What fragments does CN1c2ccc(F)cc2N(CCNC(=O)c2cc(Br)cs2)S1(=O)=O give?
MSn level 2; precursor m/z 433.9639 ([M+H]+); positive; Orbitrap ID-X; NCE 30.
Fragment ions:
tall, > 30 %: [188.8999 165.0818]
medium, 5–30 %: [231.9424 151.0661]
short, ≤ 5 %: [208.0877 145.0753]
